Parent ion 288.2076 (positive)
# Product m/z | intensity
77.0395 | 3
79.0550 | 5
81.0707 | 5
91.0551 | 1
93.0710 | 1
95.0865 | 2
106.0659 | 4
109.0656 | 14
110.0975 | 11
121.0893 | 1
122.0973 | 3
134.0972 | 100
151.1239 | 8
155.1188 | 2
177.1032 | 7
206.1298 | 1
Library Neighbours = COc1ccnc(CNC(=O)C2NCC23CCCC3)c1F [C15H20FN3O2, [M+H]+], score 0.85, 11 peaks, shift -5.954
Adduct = [M+H]+
Formula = C17H25N3O
Fragments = 177.1032 C10H13N2O+; 151.1239 C9H15N2+; 134.0972 C9H12N+; 110.0975 C7H12N+; 109.0656 C7H9O+; 106.0659 C7H8N+; 81.0707 C6H9+; 79.0550 C6H7+
Groups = amide, secondary amine, pyridine
Name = N-[2-(3,5-dimethylpyridin-2-yl)ethyl]-2-azaspiro[3.4]octane-1-carboxamide
Smiles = Cc1cnc(CCNC(=O)C2NCC23CCCC3)c(C)c1
Instrument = Bruker timsTOF Pro 2
Collision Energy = 40 eV
Ccs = 171.3
